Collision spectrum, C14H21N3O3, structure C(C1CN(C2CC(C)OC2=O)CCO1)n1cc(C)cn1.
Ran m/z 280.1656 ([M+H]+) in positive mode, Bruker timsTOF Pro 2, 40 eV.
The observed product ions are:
72.045 8
83.061 6
94.066 13
95.062 20
99.068 8
100.040 73
109.077 9
112.077 46
121.077 43
126.092 7
139.087 100
142.087 6
156.066 23
194.129 11
198.113 8
280.166 17
CCS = 159.4
